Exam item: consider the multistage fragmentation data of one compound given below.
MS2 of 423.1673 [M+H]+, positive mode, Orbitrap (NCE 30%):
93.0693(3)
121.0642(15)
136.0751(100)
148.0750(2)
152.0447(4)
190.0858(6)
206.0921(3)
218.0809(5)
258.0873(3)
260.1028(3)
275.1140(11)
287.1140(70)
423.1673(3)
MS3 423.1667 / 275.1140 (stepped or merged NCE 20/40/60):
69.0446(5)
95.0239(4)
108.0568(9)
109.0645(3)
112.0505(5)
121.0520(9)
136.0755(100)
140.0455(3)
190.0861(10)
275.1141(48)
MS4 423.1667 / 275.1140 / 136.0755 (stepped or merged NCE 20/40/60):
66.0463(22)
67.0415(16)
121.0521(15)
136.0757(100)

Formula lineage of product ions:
C22H23N4O5+, minus C9H8O2 gives C13H15N4O3+, minus C5H5N3O2 gives C8H10NO+
Formula	C22H22N4O5
Smiles	c1cc(OCC(=O)Nc2nnc(C3CC(=O)N(c4ccc(OC)cc4)C3)o2)ccc1C
